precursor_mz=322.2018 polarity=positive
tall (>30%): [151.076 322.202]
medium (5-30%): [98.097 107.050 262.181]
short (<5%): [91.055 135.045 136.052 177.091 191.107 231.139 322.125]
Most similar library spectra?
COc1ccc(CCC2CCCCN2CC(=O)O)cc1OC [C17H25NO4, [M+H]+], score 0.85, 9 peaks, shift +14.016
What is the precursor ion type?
[M+H]+
Which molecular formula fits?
C18H27NO4
Looking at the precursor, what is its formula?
C18H28NO4+
Annotate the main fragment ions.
262.181 C16H24NO2+; 151.076 C9H11O2+; 135.045 C8H7O2+; 107.050 C7H7O+; 98.097 C6H12N+
Detected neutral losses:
C2H4O2 (acetic acid) to 262.181
Characteristic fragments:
107.050 = hydroxybenzyl, 91.055 = benzyl/tropylium
Resolved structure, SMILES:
COc1ccc(CCC2CCCCN2CCC(=O)O)cc1OC
MS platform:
Bruker timsTOF Pro 2
Energy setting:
stepped 20/40/60 eV
CCS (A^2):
172.6
